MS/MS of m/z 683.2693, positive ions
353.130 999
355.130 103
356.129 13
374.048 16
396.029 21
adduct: [2M+Na]+
formula: C18H22N2O2S
precursor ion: C36H44N4NaO4S2+
instrument: Bruker timsTOF Pro 2
collision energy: 20/40/60 eV combined
ccs: 259.0
